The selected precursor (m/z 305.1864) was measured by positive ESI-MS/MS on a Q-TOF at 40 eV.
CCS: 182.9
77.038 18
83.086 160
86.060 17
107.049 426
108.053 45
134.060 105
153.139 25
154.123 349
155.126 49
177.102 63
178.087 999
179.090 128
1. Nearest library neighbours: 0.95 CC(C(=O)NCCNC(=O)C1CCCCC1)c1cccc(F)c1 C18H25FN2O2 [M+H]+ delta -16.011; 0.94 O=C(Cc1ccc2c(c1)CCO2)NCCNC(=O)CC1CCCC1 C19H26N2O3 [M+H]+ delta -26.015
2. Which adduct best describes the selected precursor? [M+H]+
3. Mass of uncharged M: 304.1787
4. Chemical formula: C17H24N2O3
5. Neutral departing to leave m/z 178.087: C7H13NO
6. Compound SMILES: O=C(Cc1cccc(O)c1)NCCNC(=O)CC1CCCC1
7. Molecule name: N-[2-(2-cyclopentylacetamido)ethyl]-2-(3-hydroxyphenyl)acetamide
